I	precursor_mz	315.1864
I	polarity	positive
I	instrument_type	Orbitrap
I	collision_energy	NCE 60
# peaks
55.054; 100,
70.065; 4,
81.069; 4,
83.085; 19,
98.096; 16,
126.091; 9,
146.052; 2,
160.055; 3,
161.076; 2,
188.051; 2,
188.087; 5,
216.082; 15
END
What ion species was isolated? [M+H]+. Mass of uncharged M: 314.1794. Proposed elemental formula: C19H23FN2O. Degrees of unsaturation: 9. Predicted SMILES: CCn1cc(-c2ccc(F)cc2)cc1C(=O)N1CCCCCC1. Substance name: 1-[1-ETHYL-4-(4-FLUOROPHENYL)-1H-PYRROLE-2-CARBONYL]AZEPANE.
